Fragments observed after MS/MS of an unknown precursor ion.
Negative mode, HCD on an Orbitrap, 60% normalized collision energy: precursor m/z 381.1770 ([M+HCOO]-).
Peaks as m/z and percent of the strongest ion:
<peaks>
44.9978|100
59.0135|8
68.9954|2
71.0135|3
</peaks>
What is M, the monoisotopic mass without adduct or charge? 336.1784
Which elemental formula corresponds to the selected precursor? C16H29O10-
Which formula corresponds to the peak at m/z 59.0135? C2H3O2-
What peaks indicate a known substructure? 59.0135 = acetate or sugar cross-ring ion
State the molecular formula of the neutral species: C15H28O8
Q: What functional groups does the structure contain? alcohol; glycoside
Structure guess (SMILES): C=CC(CO)C(CCO)CCOC1OC(CO)C(O)C(O)C1O
